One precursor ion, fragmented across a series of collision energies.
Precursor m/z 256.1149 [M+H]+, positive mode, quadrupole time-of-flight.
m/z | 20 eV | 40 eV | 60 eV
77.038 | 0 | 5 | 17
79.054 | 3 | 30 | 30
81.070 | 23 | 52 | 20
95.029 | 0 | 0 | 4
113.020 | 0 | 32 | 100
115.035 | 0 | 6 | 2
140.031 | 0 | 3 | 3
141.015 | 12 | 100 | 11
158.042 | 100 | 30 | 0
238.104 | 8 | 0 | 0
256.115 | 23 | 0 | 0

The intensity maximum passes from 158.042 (C7H6F2NO+) at low energy to 113.020 (C6H3F2+) at high energy.
FRAGMENTS	158.042 C7H6F2NO+; 141.015 C7H3F2O+; 113.020 C6H3F2+; 81.070 C6H9+; 79.054 C6H7+; 77.038 C6H5+
FORMULA	C13H15F2NO2
SMILES	O=C(NC1CCC(O)CC1)c1cc(F)cc(F)c1
